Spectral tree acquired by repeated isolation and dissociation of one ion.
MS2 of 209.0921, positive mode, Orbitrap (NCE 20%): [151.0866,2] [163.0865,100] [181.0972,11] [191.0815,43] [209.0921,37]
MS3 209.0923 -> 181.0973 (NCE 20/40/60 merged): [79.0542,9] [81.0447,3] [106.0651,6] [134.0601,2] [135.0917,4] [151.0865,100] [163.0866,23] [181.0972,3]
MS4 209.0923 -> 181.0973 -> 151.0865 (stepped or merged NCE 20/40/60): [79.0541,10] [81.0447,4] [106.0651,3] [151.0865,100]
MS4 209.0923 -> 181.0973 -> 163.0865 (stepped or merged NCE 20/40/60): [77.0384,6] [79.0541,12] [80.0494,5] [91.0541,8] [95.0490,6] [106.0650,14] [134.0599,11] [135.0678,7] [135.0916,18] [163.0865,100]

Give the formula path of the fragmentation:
C10H13N2O3+ -(CO)-> C9H13N2O2+ -(CH2O)-> C8H11N2O+
C10H13N2O3+ -(CO)-> C9H13N2O2+ -(H2O)-> C9H11N2O+
ADDUCT	[M+H]+
FORMULA	C10H12N2O3
SMILES	O=C(O)Cn1ncc2c(c1=O)CCCC2
